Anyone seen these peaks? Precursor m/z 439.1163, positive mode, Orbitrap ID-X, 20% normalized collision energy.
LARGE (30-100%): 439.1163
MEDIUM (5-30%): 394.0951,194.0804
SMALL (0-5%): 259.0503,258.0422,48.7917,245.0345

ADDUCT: [M+H]+
FORMULA: C22H19ClN4O4
SMILES: COc1cc(CNc2ccc(Cl)c(-c3nc4ncccc4o3)c2)ccc1OCC(N)=O
